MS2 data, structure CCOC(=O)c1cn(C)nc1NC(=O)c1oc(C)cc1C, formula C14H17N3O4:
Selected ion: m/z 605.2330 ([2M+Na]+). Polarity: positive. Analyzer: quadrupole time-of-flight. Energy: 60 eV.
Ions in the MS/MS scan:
m/z & abundance & label \\
314.111 & 100 & C14H17N3NaO4+ \\
218.054 & 16 & C8H9N3NaO3+ \\
286.080 & 12 & C12H13N3NaO4+ \\
190.024 & 3 &  \\
